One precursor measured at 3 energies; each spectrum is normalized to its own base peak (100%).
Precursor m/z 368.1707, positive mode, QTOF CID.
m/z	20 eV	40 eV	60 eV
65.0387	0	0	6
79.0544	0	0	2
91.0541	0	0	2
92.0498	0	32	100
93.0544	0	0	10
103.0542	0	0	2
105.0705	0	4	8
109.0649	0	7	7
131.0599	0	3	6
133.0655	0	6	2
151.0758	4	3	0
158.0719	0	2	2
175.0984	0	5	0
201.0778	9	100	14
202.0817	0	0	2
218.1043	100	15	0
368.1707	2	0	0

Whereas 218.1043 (C10H12N5O+) is the most intense fragment under gentle conditions, 92.0498 (C6H6N+) prevails under harsh ones.
- Give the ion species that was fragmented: [M+H]+
- Exercise: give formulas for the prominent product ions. 218.1043 C10H12N5O+, 201.0778 C10H9N4O+, 92.0498 C6H6N+
- Write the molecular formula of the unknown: C19H21N5O3
- Putative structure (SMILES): CC(CO)(NC(=O)Nc1ccn(Cc2ccccn2)n1)c1cccc(O)c1
